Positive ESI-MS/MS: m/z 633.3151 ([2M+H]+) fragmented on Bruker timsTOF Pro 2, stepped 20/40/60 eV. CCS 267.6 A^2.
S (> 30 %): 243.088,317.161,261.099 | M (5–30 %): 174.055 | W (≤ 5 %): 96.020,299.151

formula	C16H20N4O3
precursor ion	C32H41N8O6+
fragments	317.161 C16H21N4O3+; 261.099 C12H13N4O3+; 243.088 C12H11N4O2+; 174.055 C10H8NO2+
name	5-(1-tert-butyl-1H-1,2,4-triazole-3-amido)-2,4-dimethylbenzoic acid
smiles	Cc1cc(C)c(C(=O)O)cc1NC(=O)c1ncn(C(C)(C)C)n1
